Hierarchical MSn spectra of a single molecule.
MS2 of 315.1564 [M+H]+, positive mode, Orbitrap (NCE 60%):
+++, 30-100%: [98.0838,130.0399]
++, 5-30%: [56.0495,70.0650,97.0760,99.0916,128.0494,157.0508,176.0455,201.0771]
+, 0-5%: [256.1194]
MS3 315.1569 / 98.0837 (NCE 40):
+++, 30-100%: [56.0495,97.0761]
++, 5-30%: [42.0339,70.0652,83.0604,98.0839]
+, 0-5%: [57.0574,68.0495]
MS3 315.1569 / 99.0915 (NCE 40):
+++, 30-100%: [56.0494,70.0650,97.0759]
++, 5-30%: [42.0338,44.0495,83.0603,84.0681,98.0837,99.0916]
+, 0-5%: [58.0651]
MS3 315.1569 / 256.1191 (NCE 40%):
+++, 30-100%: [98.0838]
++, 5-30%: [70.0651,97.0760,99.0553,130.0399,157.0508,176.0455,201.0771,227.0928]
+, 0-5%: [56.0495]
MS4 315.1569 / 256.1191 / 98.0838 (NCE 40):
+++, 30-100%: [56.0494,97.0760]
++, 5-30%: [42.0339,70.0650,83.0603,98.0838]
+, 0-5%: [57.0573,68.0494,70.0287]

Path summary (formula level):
C15H19N6O2+, minus C10H9N4O2 gives C5H10N2+
C15H19N6O2+, minus C10H8N4O2 gives C5H11N2+
C15H19N6O2+, minus C2H5NO gives C13H14N5O+, minus C8H4N3O gives C5H10N2+
- Neutral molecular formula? C15H18N6O2
- SMILES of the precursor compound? CNC(=O)CN1CCN(C(=O)c2nnc3ccccc3n2)CC1
